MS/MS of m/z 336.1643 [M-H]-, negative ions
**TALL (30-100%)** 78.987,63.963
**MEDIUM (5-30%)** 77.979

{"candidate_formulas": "C18H27NO3S (+1.2 ppm), C19H20FN5 (+3.9 ppm), C11H21F6N5 (+4.3 ppm), C15H26ClF2N3O (-5.0 ppm); 30 CHNOPSFCl formulas within 10 ppm", "formula": "C18H27NO3S", "smiles": "CC(C)S(=O)(=O)CC(=O)NC1CCCCC1Cc1ccccc1", "instrument": "Bruker timsTOF Pro 2", "collision_energy": "60 eV", "ccs": "185.0"}
